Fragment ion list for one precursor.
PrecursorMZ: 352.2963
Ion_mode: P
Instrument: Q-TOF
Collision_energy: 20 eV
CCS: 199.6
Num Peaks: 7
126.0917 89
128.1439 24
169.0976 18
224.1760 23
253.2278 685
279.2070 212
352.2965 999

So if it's [M+H]+, the molecule itself is 352.2963 - 1.0073 = 351.2890 Da.
Note: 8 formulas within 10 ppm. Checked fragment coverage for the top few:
C13H37N9S -0.7 ppm, 2%
C20H37N3O2 +1.3 ppm, 100%
C15H38ClN7 +3.7 ppm, 22%
C18H36F3N3 +8.2 ppm, 2%
C16H33N9 +8.9 ppm, 2%
In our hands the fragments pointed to C20H37N3O2: +1.3 ppm, RDBE 4.
The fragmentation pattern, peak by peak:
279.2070 C16H27N2O2+, loss of C4H11N
253.2278 C15H29N2O+, loss of C5H9NO
126.0917 C7H12NO+, loss of C13H26N2O
Candidate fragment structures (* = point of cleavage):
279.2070 *C(=O)N1CCCC(CC(=O)NC2CCCCCCC2)C1
253.2278 *N1CCCC(CC(=O)NC2CCCCCCC2)C1
All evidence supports C20H37N3O2 with the connectivity CC(C)CNC(=O)N1CCCC(CC(=O)NC2CCCCCCC2)C1.
